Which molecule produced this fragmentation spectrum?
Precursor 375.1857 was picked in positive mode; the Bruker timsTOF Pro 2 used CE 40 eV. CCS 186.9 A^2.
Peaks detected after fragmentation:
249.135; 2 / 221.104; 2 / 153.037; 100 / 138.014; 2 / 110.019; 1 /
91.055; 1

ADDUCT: [M+H]+
FRAGMENTS: 153.037 C8H9OS+
FORMULA: C19H26N4O2S
RDBE: 9
SMILES: CCOc1ccnc(N2CCCN(C(=O)c3cc(C)c(CC)s3)CC2)n1
